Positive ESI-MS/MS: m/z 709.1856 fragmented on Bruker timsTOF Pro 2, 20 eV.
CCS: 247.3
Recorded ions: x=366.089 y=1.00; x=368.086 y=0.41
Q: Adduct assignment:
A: [2M+Na]+
Q: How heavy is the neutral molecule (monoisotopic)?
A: 343.0987
Q: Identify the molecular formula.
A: C16H19ClFNO4
